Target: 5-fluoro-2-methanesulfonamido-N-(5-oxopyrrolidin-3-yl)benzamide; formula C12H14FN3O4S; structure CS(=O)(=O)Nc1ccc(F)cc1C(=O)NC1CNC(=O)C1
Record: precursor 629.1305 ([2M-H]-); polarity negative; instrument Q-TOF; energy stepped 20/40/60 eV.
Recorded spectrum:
135.0367 -- 9.2
153.0474 -- 7.7
314.0616 -- 100.0
CCS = 226.3
